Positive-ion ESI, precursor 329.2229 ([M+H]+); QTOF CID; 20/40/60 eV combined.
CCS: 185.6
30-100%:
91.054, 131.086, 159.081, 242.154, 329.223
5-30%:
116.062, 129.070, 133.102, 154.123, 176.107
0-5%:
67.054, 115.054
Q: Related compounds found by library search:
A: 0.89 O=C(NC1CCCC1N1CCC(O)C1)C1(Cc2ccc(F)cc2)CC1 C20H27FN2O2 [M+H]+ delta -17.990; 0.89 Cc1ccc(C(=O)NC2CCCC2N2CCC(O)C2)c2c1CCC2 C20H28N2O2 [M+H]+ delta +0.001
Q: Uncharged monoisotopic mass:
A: 328.2151
Q: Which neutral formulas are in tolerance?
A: C13H28N8S (-0.4 ppm), C15H31F3N2S (-1.2 ppm), C20H28N2O2 (+1.7 ppm), C13H25FN8O (+6.4 ppm); 19 CHNOPSFCl formulas within 10 ppm
Q: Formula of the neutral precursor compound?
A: C20H28N2O2
Q: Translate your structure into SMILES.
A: O=C(NC1CCCC1N1CCC(O)C1)c1cccc2c1CCCC2
